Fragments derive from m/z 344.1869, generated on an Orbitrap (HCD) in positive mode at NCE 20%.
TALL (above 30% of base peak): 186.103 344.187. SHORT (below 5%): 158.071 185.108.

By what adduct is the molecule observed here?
[M+H]+
Neutral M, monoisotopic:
343.1797
Empirical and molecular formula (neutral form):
C21H21N5
Formula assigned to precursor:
C21H22N5+
Which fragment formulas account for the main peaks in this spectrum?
186.103 C11H12N3+
Propose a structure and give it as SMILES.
Cc1cc(C)c(C#N)c(N2CC(n3c(C4CC4)nc4ccccc43)C2)n1
